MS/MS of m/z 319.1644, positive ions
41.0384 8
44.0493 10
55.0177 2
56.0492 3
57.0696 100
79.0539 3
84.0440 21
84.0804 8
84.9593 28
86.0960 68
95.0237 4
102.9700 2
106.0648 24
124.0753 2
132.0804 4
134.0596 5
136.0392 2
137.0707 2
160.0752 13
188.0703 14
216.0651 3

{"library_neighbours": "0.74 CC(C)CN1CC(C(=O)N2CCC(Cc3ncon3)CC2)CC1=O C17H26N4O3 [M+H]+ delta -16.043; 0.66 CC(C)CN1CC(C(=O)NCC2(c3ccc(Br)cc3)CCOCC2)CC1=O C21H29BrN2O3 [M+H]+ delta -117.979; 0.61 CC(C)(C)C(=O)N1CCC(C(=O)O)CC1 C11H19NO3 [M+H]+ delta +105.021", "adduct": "[M+H]+", "formula": "C17H22N2O4", "precursor_ion": "C17H23N2O4+", "fragments": "188.0703 C11H10NO2+, 160.0752 C10H10NO+, 106.0648 C7H8N+, 86.0960 C5H12N+, 84.0440 C4H6NO+, 57.0696 C4H9+, 44.0493 C2H6N+, 41.0384 C3H5+", "smiles": "C1(=O)CC(C(=O)Nc2ccc(C)c(C(=O)O)c2)CN1CC(C)C", "instrument": "Orbitrap ID-X", "collision_energy": "NCE 60"}
